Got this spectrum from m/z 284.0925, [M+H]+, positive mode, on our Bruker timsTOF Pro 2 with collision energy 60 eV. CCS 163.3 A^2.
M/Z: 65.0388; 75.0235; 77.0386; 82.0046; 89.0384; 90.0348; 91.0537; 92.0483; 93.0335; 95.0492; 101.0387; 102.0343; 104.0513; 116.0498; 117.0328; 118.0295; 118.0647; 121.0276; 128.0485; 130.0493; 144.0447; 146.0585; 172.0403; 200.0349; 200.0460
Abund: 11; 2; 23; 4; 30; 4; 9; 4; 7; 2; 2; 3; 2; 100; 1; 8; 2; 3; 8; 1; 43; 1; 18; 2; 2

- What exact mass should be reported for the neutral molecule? 283.0845
- From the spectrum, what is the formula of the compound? C16H13NO4
- What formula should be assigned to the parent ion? C16H14NO4+
- Annotate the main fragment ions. 172.0403 C10H6NO2+, 144.0447 C9H6NO+, 118.0295 C7H4NO+, 116.0498 C8H6N+, 91.0537 C7H7+, 89.0384 C7H5+, 77.0386 C6H5+, 65.0388 C5H5+
- Loss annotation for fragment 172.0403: C6H8O2
- Double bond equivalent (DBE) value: 11
- Annotation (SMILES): O=C(O)c1cccc(N2C(=O)C3C4C=CC(C4)C3C2=O)c1
